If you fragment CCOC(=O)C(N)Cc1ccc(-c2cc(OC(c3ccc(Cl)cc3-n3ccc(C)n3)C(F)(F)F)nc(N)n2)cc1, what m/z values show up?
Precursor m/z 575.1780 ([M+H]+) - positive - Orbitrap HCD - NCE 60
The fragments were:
163.018; 7
197.045; 4
203.037; 5 C11H8ClN2+
204.045; 100
212.007; 4
233.028; 4 C12H7ClFN2+
238.071; 6
273.040; 44 C12H9ClF3N2+
